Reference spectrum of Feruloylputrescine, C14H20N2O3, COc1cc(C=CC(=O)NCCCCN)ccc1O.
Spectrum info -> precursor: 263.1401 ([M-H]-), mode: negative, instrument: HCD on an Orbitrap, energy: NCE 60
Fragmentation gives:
m/z  Int.
248.1170  12
247.1086  100
204.0665  34
190.0505  25
176.0348  38
175.0274  33
162.0555  9
162.0319  7
161.0602  23
161.0242  11
148.0525  35
147.0446  8
135.0448  27
134.0368  57
133.0291  28
41.9980  17
